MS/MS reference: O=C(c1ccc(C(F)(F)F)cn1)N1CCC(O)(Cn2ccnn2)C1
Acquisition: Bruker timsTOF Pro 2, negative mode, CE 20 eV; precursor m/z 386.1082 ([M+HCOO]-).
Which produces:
mass/charge & RelativeIntensity \\
68.025 & 12 \\
229.058 & 3 \\
257.054 & 100 \\
340.103 & 32 \\
386.108 & 33 \\
